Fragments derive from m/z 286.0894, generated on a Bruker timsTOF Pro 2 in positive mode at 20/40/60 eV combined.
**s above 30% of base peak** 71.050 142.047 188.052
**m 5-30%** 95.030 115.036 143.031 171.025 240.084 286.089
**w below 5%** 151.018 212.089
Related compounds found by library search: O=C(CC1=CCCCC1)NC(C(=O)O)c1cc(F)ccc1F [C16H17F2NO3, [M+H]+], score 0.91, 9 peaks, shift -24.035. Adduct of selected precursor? [M+H]+. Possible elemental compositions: C14H9F2N5 (-1.7 ppm), C13H13F2NO4 (+3.0 ppm), C13H17Cl2N3 (+7.6 ppm); 32 CHNOPSFCl formulas within 10 ppm. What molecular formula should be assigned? C13H13F2NO4. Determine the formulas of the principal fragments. 240.084 C12H12F2NO2+, 188.052 C8H8F2NO2+, 171.025 C8H5F2O2+, 143.031 C7H5F2O+, 142.047 C7H6F2N+, 115.036 C6H5F2+, 71.050 C4H7O+. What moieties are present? carboxylic acid, amide, benzene ring, aryl fluoride. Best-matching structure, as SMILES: O=C(NC(C(=O)O)c1cc(F)ccc1F)C1CCCO1. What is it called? 2-(2,5-difluorophenyl)-2-[(oxolan-2-yl)formamido]acetic acid.
